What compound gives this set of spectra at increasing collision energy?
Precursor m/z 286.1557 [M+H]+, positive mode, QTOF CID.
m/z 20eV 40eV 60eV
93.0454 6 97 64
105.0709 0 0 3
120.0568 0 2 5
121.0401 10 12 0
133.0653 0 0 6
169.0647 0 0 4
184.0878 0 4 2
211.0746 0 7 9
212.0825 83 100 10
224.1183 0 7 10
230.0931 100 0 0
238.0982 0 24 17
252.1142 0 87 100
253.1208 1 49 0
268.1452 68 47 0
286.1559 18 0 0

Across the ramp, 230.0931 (C12H12N3O2+) is the base peak at the low end and 252.1142 (C15H14N3O+) at the high end.
{"fragments": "268.1452 C16H18N3O+; 253.1208 C15H15N3O+; 252.1142 C15H14N3O+; 238.0982 C14H12N3O+; 230.0931 C12H12N3O2+; 224.1183 C14H14N3+; 212.0825 C12H10N3O+; 121.0401 C6H5N2O+", "formula": "C16H19N3O2", "smiles": "Cc1cnc(C(=O)Nc2cc(C(C)(C)C)ccc2O)cn1"}
